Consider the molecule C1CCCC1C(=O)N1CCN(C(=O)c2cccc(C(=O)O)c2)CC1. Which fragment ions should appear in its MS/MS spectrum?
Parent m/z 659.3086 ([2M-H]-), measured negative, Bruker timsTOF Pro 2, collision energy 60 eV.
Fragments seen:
- s, above 30% of base peak: 138.0928 [C8H12NO-] 189.1036 [C11H13N2O-] 329.1499 [C18H21N2O4-]
- m, 5-30%: 120.0454 [C7H6NO-] 146.0611 [C9H8NO-] 285.1607 [C17H21N2O2-]
Ion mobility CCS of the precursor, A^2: 266.0
